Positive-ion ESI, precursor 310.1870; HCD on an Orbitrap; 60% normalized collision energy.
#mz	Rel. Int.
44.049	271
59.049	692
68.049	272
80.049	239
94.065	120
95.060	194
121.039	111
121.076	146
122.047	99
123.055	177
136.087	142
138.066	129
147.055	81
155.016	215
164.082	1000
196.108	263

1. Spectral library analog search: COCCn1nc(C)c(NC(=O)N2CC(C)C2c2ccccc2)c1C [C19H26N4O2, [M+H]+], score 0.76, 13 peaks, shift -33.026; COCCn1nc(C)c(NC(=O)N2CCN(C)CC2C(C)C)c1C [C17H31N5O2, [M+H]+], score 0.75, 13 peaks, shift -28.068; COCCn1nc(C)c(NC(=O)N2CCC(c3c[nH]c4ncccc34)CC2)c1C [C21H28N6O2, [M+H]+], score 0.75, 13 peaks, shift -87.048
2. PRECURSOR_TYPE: [M+H]+
3. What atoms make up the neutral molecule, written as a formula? C14H23N5O3
4. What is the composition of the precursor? C14H24N5O3+
5. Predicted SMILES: COCCn1nc(C)c(NC(=O)N2CCNC(=O)C2C)c1C
6. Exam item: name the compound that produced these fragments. N-[1-(2-methoxyethyl)-3,5-dimethyl-1H-pyrazol-4-yl]-2-methyl-3-oxopiperazine-1-carboxamide
